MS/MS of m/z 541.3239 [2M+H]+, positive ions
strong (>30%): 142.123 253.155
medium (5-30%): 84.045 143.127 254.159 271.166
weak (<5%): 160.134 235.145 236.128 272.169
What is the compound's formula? C13H22N2O4. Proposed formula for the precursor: C26H45N4O8+. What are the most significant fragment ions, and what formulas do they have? 271.166 C13H23N2O4+, 253.155 C13H21N2O3+, 235.145 C13H19N2O2+, 142.123 C8H16NO+, 84.045 C4H6NO+. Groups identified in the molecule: carboxylic acid, amide, lactam. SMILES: CC(C)CC(CNC(=O)C1CCC(=O)N1)CC(=O)O. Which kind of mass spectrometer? Bruker timsTOF Pro 2. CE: 40 eV. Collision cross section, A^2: 225.7.
